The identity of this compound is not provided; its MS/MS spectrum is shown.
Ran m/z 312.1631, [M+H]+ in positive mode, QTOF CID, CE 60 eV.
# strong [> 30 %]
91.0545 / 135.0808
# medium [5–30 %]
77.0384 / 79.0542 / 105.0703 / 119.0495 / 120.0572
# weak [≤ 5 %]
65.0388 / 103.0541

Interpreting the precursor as [M+H]+ gives M = 312.1631 - 1.0073, i.e. 311.1558 Da.
How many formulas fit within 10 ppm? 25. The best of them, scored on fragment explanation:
C14H19F2N5O +0.2 ppm, 100%
C16H25NO3S +1.0 ppm, 100%
C17H18FN5 +3.9 ppm, 100%
The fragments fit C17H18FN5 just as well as C16H25NO3S, but the true formula is C16H25NO3S (+1.0 ppm, RDBE 5).
The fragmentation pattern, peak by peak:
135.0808 C9H11O+, loss of C7H15NO2S
120.0572 C8H8O+, loss of C8H18NO2S
119.0495 C8H7O+, loss of C8H19NO2S
91.0545 C7H7+, loss of C9H19NO3S; benzyl/tropylium
79.0542 C6H7+, loss of C10H19NO3S
Which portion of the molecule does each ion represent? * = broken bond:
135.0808 *Cc1ccc(OC)c(C)c1
120.0572 *c1ccc(OC)c(C)c1
119.0495 *c1ccc(OC)c(C)c1
91.0545 *c1ccc(*)c(C)c1
Structure: COc1ccc(CN2CCC(C)(C)S(=O)(=O)CC2)cc1C (C16H25NO3S).
